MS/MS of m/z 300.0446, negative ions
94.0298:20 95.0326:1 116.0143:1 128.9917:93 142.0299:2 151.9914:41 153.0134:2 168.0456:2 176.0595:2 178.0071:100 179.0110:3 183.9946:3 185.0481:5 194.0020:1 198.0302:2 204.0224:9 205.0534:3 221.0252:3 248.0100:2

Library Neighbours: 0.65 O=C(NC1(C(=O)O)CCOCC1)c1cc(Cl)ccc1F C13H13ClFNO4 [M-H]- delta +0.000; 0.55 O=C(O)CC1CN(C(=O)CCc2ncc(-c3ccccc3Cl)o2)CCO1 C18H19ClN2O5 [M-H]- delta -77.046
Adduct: [M-H]-
Candidate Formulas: C13H13ClFNO4 (+0.5 ppm), C14H11N3O3S (-0.8 ppm), C14H9ClFN5 (-3.9 ppm), C13H16ClNO3S (-6.9 ppm); 53 CHNOPSFCl formulas within 10 ppm
Formula: C13H13ClFNO4
Fragments: 204.0224 C11H7ClNO-, 178.0071 C9H5ClNO-, 151.9914 C7H3ClNO-, 128.9917 C6H3ClF-, 94.0298 C5H4NO-
Smiles: COC1CC(NC(=O)c2cc(Cl)ccc2F)(C(=O)O)C1
Instrument: Bruker timsTOF Pro 2
Collision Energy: 40 eV
Ccs: 169.7
